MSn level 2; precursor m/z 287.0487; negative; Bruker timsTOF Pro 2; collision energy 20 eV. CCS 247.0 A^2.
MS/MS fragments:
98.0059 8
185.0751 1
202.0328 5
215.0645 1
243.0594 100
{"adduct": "[M-H]-", "neutral_mass": "288.0569", "formula": "C14H12N2O3S", "precursor_ion": "C14H11N2O3S-", "fragments": "243.0594 C13H11N2OS-, 202.0328 C11H8NOS-, 98.0059 C4H4NS-", "groups": "carboxylic acid, amide, benzene ring, thiazole", "name": "1-(2-methyl-1,3-thiazole-4-carbonyl)-2,3-dihydro-1H-indole-3-carboxylic acid", "smiles": "Cc1nc(C(=O)N2CC(C(=O)O)c3ccccc32)cs1"}
